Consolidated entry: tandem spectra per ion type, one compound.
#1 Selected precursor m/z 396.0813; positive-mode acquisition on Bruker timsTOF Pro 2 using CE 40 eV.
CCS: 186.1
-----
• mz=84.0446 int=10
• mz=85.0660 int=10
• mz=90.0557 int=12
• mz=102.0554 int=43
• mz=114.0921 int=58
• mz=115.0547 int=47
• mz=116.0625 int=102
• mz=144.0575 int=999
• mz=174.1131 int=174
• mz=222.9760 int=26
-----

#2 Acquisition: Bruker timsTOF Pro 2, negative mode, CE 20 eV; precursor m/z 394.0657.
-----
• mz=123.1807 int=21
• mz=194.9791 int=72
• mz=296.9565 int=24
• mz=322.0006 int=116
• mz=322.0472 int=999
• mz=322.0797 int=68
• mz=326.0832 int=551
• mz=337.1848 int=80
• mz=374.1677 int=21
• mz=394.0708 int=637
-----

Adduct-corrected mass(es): 395.0740 from 396.0813 as [M+H]+; 395.0730 from 394.0657 as [M-H]-.
Q: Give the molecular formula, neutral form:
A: C18H22BrNO4
Q: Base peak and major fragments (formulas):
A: from the [M+H]+ precursor, 174.1131 C8H16NO3+; 144.0575 C10H8O+; 116.0625 C9H8+; 115.0547 C9H7+; 114.0921 C6H12NO+
Q: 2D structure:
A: O=C(O)CCN(C(=O)C1CC1c1cccc(Br)c1)C1CCOCC1
